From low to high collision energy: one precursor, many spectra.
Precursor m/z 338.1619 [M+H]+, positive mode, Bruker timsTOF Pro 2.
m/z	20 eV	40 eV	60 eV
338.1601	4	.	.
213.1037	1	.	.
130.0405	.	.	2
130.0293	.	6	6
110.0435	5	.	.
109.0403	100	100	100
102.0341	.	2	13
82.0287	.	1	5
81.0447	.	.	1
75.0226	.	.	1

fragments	109.0403 C5H5N2O+, 102.0341 C7H4N+
formula	C18H19N5O2
smiles	Cn1cc(C(=O)NC2CCN(C(=O)c3ccc(C#N)cc3)CC2)cn1
